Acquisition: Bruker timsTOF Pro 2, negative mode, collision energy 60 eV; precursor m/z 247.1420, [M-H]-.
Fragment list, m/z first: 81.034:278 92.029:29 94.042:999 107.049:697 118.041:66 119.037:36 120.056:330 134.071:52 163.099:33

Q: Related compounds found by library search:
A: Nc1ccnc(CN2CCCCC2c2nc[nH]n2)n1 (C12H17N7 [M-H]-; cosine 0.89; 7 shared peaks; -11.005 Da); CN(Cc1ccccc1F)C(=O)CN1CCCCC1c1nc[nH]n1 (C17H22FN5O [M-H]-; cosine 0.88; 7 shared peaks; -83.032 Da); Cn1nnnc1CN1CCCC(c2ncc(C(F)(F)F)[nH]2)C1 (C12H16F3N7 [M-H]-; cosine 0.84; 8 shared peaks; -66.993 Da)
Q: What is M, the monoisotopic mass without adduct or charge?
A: 248.1498
Q: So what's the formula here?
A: C10H16N8
Q: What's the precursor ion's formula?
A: C10H15N8-
Q: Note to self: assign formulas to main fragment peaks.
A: 120.056 C6H6N3-, 118.041 C6H4N3-, 107.049 C5H5N3-, 94.042 C4H4N3-, 81.034 C3H3N3-
Q: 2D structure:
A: Cn1nnnc1CN1CCCCC1c1nc[nH]n1
